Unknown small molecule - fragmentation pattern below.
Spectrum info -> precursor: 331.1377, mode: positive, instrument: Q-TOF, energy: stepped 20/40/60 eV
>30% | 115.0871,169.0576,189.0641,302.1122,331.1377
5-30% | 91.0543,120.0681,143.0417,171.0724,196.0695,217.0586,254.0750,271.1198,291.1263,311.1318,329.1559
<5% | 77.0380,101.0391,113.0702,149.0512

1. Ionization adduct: [M+H]+
2. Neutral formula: C14H17F3N4O2
3. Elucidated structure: O=C1CN(C(=O)C2CCc3[nH]nc(C(F)(F)F)c3C2)CN1CC
